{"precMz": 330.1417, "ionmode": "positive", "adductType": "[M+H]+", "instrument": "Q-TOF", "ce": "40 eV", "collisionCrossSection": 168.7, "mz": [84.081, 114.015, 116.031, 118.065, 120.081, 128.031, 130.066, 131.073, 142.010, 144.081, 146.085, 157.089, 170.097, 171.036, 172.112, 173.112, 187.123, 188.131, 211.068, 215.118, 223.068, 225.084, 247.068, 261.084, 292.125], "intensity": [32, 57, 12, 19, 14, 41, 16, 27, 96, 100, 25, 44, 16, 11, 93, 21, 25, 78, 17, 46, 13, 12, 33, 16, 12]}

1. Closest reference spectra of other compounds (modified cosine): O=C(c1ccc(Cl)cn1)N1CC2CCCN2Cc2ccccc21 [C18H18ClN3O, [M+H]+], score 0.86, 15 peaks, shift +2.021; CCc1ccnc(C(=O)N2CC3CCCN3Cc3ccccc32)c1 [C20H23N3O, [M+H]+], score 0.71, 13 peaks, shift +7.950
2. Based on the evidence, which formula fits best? C18H17F2N3O
3. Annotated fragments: 247.068 C13H9F2N2O+; 215.118 C13H15N2O+; 188.131 C12H16N2+; 172.112 C12H14N+; 157.089 C11H11N+; 144.081 C10H10N+; 142.010 C6H2F2NO+; 114.015 C5H2F2N+
4. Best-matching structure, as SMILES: O=C(c1ncc(F)cc1F)N1CC2CCCN2Cc2ccccc21
